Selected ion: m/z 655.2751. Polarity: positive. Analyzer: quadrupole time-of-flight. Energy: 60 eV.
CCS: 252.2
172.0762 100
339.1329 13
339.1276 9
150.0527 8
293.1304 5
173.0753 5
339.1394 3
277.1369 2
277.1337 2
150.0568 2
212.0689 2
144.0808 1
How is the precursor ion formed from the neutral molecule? [2M+Na]+
Molecular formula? C17H20N2O4
Composition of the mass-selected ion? C34H40N4NaO8+
For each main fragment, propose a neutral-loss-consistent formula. 172.0762 C11H10NO+, 150.0527 C6H9NNaO2+
Report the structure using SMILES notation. CCn1cc(C(=O)N2CCCC(O)(C(=O)O)C2)c2ccccc21
What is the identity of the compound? 1-(1-ethyl-1H-indole-3-carbonyl)-3-hydroxypiperidine-3-carboxylic acid
